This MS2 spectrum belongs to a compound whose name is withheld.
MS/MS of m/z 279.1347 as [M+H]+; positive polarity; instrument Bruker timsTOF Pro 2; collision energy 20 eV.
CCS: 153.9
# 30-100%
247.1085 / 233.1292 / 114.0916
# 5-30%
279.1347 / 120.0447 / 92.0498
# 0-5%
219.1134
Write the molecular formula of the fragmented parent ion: C14H19N2O4+. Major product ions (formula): 247.1085 C13H15N2O3+, 233.1292 C13H17N2O2+, 120.0447 C7H6NO+, 114.0916 C6H12NO+, 92.0498 C6H6N+. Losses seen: CH4O (methanol) to 247.1085, CH2O2 (formic acid (or H2O + CO)) to 233.1292. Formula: C14H18N2O4. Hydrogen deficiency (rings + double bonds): 7. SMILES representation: c1ccc(C)c(C(=O)N2CCCC2(COC)C(=O)O)n1.
